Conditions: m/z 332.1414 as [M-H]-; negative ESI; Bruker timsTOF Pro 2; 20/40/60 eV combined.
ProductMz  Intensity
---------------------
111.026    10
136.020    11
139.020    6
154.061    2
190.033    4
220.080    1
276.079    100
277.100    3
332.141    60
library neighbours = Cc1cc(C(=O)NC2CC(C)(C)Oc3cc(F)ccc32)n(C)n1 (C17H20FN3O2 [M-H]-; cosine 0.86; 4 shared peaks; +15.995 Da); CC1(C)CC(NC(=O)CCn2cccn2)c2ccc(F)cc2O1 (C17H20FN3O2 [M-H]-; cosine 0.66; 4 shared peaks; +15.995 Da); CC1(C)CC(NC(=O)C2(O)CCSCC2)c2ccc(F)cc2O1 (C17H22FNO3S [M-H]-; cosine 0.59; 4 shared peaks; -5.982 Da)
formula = C17H20FN3O3
fragments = 276.079 C13H11FN3O3-; 136.020 C7H3FNO-; 111.026 C6H4FO-
groups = amide; methoxy; benzene ring; pyrazole; aryl fluoride
smiles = COCn1ccc(C(=O)NC2CC(C)(C)Oc3ccc(F)cc32)n1
name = N-(6-fluoro-2,2-dimethyl-3,4-dihydro-2H-1-benzopyran-4-yl)-1-(methoxymethyl)-1H-pyrazole-3-carboxamide
